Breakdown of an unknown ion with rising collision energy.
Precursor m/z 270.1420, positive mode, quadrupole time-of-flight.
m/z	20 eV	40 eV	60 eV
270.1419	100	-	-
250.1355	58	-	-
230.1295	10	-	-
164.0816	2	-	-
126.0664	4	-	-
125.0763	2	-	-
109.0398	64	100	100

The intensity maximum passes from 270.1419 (C13H18F2N3O+) at low energy to 109.0398 (C5H5N2O+) at high energy.
adduct: [M+H]+
fragments: 250.1355 C13H17FN3O+, 109.0398 C5H5N2O+
formula: C13H17F2N3O
name: 3,3-difluoro-9-(1-methyl-1H-pyrazole-3-carbonyl)-9-azabicyclo[3.3.1]nonane
smiles: Cn1ccc(C(=O)N2C3CCCC2CC(F)(F)C3)n1
